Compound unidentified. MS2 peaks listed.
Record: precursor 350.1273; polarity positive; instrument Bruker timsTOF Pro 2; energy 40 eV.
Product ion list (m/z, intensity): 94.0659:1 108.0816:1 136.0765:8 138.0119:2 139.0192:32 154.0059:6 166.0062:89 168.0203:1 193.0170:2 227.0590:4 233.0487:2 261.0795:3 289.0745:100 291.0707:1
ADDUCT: [M+H]+
FORMULA: C17H20ClN3O3
RDBE: 9
SMILES: O=C(NCCO)c1ccc(NCc2noc3c2CCCC3)cc1Cl
NAME: 2-chloro-N-(2-hydroxyethyl)-4-{[(4,5,6,7-tetrahydro-1,2-benzoxazol-3-yl)methyl]amino}benzamide
